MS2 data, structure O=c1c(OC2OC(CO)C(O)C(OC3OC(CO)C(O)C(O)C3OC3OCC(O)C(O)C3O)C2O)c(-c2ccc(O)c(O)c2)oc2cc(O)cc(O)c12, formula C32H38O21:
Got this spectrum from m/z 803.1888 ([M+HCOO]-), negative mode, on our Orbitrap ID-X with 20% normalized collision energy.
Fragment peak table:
strong (>30%): 209.081 595.130 [C26H27O16-] 757.182 [C32H37O21-]
